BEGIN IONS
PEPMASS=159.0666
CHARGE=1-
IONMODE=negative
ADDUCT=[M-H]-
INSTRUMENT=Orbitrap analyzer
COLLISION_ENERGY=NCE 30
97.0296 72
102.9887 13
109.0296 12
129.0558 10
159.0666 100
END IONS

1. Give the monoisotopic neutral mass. 160.0736
2. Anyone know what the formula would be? C7H12O4
3. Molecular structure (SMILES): COC(C(=O)O)C1CCOC1
